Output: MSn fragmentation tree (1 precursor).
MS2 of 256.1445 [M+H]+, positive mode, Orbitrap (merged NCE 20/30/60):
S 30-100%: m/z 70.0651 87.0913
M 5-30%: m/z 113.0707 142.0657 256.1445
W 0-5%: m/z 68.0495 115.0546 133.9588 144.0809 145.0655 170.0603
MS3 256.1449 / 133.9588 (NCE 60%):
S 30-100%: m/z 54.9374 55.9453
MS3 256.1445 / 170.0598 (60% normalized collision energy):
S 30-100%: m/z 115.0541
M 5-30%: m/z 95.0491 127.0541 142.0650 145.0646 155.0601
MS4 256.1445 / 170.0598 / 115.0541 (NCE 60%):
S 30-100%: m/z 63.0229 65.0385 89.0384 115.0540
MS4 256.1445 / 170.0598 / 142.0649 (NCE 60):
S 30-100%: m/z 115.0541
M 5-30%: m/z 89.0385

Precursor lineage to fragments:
C15H18N3O+, minus C4H10N2 gives C11H8NO+, minus C2HNO gives C9H7+
C15H18N3O+, minus C4H10N2 gives C11H8NO+, minus CO gives C10H8N+
{"formula": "C15H17N3O", "smiles": "O=C(Nc1cccc2ccccc12)NC1CCNC1"}
